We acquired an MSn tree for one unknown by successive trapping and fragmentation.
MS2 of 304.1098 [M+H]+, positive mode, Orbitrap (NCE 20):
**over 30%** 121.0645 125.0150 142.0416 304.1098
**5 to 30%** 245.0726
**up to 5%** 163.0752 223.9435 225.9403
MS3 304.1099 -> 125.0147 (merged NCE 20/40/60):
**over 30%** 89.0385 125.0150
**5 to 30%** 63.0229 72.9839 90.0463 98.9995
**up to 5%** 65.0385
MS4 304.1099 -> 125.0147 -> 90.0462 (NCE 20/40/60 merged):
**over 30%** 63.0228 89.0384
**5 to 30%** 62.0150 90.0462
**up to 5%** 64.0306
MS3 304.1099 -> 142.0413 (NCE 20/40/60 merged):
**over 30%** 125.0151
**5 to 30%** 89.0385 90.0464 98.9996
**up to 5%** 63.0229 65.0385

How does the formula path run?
C17H19ClNO2+ -(C10H13NO2)-> C7H6Cl+ -(Cl)-> C7H6+
C17H19ClNO2+ -(C10H10O2)-> C7H9ClN+
{"formula": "C17H18ClNO2", "smiles": "COc1ccc(CCC(=O)NCc2ccccc2Cl)cc1"}
